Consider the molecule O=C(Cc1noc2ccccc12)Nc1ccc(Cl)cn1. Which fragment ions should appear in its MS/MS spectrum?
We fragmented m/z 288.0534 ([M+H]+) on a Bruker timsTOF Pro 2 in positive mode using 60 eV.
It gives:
75.010 [0.03]
75.023 [0.04]
76.018 [0.28]
77.039 [0.72]
78.034 [0.03]
84.984 [0.02]
92.026 [0.03]
93.045 [0.15]
94.053 [0.11]
102.034 [0.27]
104.050 [0.31]
105.034 [0.11]
111.995 [1.00]
129.022 [0.54]
130.041 [0.03]
132.045 [0.16]
133.029 [0.03]
155.001 [0.05]
Ion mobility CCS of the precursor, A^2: 162.8
